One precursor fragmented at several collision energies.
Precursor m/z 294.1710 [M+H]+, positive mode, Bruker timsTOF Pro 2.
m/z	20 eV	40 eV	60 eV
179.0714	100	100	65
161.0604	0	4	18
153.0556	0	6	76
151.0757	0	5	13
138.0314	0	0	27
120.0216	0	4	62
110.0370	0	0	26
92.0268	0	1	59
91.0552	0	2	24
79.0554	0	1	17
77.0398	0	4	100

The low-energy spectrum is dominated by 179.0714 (C10H11O3+), the high-energy spectrum by 77.0398 (C6H5+).
fragments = 179.0714 C10H11O3+; 161.0604 C10H9O2+; 153.0556 C8H9O3+; 151.0757 C9H11O2+; 138.0314 C7H6O3+; 120.0216 C7H4O2+; 110.0370 C6H6O2+; 92.0268 C6H4O+
formula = C16H23NO4
smiles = COc1cc(CNC2CCCCC2O)cc2c1OCCO2
